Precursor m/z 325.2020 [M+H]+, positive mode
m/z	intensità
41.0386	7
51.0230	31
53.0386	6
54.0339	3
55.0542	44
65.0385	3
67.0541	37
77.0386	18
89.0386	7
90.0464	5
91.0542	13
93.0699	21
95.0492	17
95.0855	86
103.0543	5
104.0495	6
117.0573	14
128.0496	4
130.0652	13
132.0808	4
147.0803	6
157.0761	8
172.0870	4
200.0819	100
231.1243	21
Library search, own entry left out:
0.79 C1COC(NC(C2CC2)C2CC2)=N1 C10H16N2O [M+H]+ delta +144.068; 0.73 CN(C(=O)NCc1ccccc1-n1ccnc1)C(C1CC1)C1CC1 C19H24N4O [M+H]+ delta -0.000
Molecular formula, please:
C19H24N4O
Annotated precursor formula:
C19H25N4O+
Signature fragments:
77.0386 = phenyl
Q: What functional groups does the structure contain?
urea, benzene ring, pyrazole
What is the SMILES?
Cc1cn(-c2ccccc2)nc1NC(=O)N(C)C(C1CC1)C1CC1
Which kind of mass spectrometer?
Orbitrap ID-X, MSn scans merged into one pseudo-MS2
Collision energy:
stepped or merged NCE 15/20/30/40/60
